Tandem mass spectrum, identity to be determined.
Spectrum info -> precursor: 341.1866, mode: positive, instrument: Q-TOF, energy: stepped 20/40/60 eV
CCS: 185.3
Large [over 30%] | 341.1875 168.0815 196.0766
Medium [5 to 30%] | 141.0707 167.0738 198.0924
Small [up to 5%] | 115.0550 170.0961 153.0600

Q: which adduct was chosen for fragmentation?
[M+H]+
Computed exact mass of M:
340.1787
Assign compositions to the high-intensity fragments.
198.0924 C13H12NO+; 196.0766 C13H10NO+; 168.0815 C12H10N+; 167.0738 C12H9N+
What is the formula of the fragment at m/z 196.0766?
C13H10NO+
So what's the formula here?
C20H24N2O3
How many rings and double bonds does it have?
10
Contained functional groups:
amide; methoxy; benzene ring; pyridine; pyrrolidine
Structure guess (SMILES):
COCC1CC(OC)CN1C(=O)c1ccc(-c2ccccc2)nc1C
